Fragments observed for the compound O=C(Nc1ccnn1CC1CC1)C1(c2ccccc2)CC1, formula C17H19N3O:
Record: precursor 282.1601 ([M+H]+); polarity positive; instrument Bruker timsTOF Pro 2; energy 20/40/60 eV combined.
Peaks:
strong (>30%): 91.0552 115.0551 117.0707 228.1140 282.1611
medium (5-30%): 110.0720 210.1029 254.1657
weak (<5%): 84.0570 110.0365 200.1190 240.1139
